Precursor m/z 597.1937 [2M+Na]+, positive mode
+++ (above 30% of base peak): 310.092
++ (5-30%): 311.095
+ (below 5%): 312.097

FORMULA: C13H13N5O3
FRAGMENTS: 310.092 C13H13N5NaO3+
INSTRUMENT: Bruker timsTOF Pro 2
COLLISION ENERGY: 20/40/60 eV combined
CCS: 213.3
